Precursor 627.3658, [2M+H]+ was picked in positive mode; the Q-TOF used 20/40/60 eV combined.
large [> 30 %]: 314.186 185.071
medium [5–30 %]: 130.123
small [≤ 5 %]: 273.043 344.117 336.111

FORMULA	C18H23N3O2
FRAGMENTS	314.186 C18H24N3O2+; 185.071 C11H9N2O+; 130.123 C7H16NO+
SMILES	Cc1c(-c2ccccc2)n[nH]c1C(=O)N1CCC(CCCO)C1
NAME	3-[1-(4-methyl-3-phenyl-1H-pyrazole-5-carbonyl)pyrrolidin-3-yl]propan-1-ol
